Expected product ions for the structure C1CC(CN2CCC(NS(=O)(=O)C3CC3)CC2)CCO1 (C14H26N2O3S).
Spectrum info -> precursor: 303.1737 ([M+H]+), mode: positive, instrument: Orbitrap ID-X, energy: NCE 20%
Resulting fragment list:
m/z	int	Annotation
99.0803	4	C6H11O+
182.1541	12	C11H20NO+
303.1742	100	C14H27N2O3S+
